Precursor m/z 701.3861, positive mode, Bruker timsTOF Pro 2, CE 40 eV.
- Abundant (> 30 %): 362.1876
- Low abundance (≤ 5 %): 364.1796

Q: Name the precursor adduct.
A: [2M+Na]+
Q: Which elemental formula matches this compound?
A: C17H29N3O2S
